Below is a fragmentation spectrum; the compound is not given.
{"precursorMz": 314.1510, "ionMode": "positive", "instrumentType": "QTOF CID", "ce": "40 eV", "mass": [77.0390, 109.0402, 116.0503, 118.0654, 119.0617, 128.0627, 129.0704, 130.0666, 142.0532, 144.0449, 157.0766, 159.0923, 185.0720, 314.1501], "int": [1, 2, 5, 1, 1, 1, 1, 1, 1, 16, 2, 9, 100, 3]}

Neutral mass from [M+H]+: 314.1510 - 1.0073 = 313.1437 Da.
Of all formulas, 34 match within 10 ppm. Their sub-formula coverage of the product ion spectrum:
C8H21FN7O3P +3.1 ppm, 93%
C17H19N3O3 +3.5 ppm, 100%
C8H24N7O2PS -4.0 ppm, 92%
C10H16FN9O2 +8.4 ppm, 100%
Tie-break: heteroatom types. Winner C17H19N3O3 (+3.5 ppm, RDBE 10); runner-up C10H16FN9O2 needs more element kinds.
Given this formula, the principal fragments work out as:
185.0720 C11H9N2O+, loss of C6H11NO2
159.0923 C10H11N2+, loss of C7H9NO3
The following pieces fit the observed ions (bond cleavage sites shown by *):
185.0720 *C(=O)c1cn(-c2ccccc2)nc1C
159.0923 *c1cn(-c2ccccc2)nc1C
On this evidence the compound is 3-(3-methyl-1-phenyl-1H-pyrazole-4-amido)cyclopentane-1-carboxylic acid (C17H19N3O3), SMILES N(C(=O)c1cn(-c2ccccc2)nc1C)C1CCC(C(=O)O)C1.
